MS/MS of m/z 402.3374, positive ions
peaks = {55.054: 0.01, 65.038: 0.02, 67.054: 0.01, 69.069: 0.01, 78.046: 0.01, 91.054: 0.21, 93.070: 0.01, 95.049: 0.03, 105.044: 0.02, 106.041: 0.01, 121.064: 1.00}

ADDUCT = [M+H]+
FORMULA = C26H43NO2
PRECURSOR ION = C26H44NO2+
RDBE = 6
CLASS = Benzenoids > Phenol ethers
GROUPS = amide, methoxy, benzene ring, long alkyl chain
SMILES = CCCCCCCCC=CCCCCCCCC(=O)NCc1cccc(OC)c1
NAME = (9Z)-N-[(3-Methoxyphenyl)methyl]-9-octadecenamide
REPORTED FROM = Lepidium meyenii
INSTRUMENT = Orbitrap ID-X
COLLISION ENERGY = 60% (normalized)
